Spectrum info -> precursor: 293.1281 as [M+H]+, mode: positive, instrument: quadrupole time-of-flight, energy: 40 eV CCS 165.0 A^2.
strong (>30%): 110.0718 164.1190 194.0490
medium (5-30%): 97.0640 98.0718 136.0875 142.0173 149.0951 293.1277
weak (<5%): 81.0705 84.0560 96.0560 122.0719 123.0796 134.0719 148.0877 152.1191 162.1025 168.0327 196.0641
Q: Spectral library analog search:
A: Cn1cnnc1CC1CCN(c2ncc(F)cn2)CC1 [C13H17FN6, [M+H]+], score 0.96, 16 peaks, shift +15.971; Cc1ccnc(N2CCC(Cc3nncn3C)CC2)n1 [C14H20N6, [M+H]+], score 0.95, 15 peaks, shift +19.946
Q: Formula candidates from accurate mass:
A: C8H14F2N8O2 (+0.2 ppm), C13H17ClN6 (+1.7 ppm), C8H19F3N4O2S (+9.4 ppm); 31 CHNOPSFCl formulas within 10 ppm
Q: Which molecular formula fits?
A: C13H17ClN6
Q: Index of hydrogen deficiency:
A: 8
Q: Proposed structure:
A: Cn1cnnc1CC1CCN(c2ncc(Cl)cn2)CC1
Q: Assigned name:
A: 5-chloro-2-{4-[(4-methyl-4H-1,2,4-triazol-3-yl)methyl]piperidin-1-yl}pyrimidine
